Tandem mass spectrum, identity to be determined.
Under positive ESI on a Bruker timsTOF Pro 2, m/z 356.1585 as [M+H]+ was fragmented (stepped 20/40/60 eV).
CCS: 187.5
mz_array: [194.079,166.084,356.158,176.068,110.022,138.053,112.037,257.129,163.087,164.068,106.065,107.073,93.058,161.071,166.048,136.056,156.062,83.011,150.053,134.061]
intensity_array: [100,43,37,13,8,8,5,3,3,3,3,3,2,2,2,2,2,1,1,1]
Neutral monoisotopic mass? 355.1508. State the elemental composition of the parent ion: C17H21F3N3O2+. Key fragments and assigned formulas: 257.129 C15H17N2O2+; 194.079 C8H11F3NO+; 176.068 C8H9F3N+; 166.084 C7H11F3N+; 138.053 C5H7F3N+; 112.037 C3H5F3N+; 110.022 C3H3F3N+. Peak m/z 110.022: C3H3F3N+. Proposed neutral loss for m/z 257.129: C2H4F3N. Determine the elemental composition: C17H20F3N3O2. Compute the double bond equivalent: 8. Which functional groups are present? amide, lactam, tertiary amine, benzene ring, piperidine, trifluoromethyl. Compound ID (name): N-(2-oxo-1,2,3,4-tetrahydroquinolin-7-yl)-1-(2,2,2-trifluoroethyl)piperidine-4-carboxamide. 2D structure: O=C1CCc2ccc(NC(=O)C3CCN(CC(F)(F)F)CC3)cc2N1.
